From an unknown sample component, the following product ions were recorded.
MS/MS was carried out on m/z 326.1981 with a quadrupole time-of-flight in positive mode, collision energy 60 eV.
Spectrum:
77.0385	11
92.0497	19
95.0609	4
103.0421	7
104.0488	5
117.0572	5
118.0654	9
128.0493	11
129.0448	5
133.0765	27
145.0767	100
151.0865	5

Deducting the [M+H]+ adduct from the precursor gives 326.1981 - 1.0073 = 325.1908 Da.
21 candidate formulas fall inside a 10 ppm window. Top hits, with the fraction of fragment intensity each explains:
C18H23N5O +1.7 ppm, 100%
C15H24FN5O2 -1.8 ppm, 93%
C16H28N3O2P -3.4 ppm, 93%
C15H27N5OS -8.6 ppm, 93%
Fragment-based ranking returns C18H23N5O; error = +1.7 ppm, RDBE = 10.
Fragment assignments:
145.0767 C9H9N2+, loss of C9H15N3O
133.0765 C8H9N2+, loss of C10H15N3O
128.0493 C9H6N+, loss of C9H18N4O
92.0497 C6H6N+, loss of C12H18N4O
77.0385 C6H5+, loss of C12H19N5O; phenyl
Substructure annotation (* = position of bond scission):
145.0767 *Cc1nc2ccccc2n1C
133.0765 *c1nc2ccccc2n1C
Hit: [(1-methyl-1H-1,3-benzodiazol-2-yl)methyl]({[(2R,3S)-2-(1-methyl-1H-pyrazol-5-yl)oxolan-3-yl]methyl})amine, C18H23N5O, C(NCc1nc2ccccc2n1C)C1CCOC1c1ccnn1C
